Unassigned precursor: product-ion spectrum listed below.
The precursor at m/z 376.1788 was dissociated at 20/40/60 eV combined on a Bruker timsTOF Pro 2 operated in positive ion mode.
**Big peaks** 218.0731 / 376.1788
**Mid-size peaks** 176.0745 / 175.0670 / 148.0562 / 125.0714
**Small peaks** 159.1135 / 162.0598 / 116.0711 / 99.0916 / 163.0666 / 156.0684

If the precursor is [M+H]+, then M = 376.1788 - 1.0073 = 375.1715 Da.
formula_candidates=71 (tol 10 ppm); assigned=C18H22FN5O3; error=+2.3 ppm; rdbe=10
Assign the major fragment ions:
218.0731 C11H9FN3O+, loss of C7H14N2O2
176.0745 C10H9FN2+, loss of C8H14N3O3
175.0670 C10H8FN2+, loss of C8H15N3O3
159.1135 C7H15N2O2+, loss of C11H8FN3O
125.0714 C6H9N2O+, loss of C12H14FN3O2
Each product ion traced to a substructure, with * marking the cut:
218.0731 *C(=O)NCc1ccc(-n2ccnc2)c(F)c1
176.0745 *Cc1ccc(-n2ccnc2)c(F)c1
175.0670 *Cc1ccc(-n2ccnc2)c(F)c1
159.1135 *N1CCN(C(=O)COC)CC1
The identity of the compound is COCC(=O)N1CCN(C(=O)NCc2ccc(-n3ccnc3)c(F)c2)CC1, formula C18H22FN5O3.
